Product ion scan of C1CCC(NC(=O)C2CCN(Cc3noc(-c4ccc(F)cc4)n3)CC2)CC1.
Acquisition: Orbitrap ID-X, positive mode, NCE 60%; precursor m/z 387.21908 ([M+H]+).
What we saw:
**STRONG, > 30 %** 96.08049	124.07543	126.09105	223.18050
**MEDIUM, 5–30 %** 98.05978	98.09615	112.07544	123.02383	123.09144	180.13820	194.15381
**WEAK, ≤ 5 %** 55.05406	69.06962	82.06485	83.08526	94.06485	95.07267	108.08052	112.11178	141.10204
